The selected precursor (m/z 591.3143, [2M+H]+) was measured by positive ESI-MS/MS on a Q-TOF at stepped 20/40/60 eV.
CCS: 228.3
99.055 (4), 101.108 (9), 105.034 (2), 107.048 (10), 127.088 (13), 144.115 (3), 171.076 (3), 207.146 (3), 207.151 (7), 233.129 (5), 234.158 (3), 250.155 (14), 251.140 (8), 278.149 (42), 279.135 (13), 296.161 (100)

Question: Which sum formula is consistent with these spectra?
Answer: C14H21N3O4
Question: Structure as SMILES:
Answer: NC(=O)N1CCCN(C(=O)C2(C(=O)O)CC=CCC2)CC1
Question: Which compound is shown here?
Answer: 1-(4-carbamoyl-1,4-diazepane-1-carbonyl)cyclohex-3-ene-1-carboxylic acid
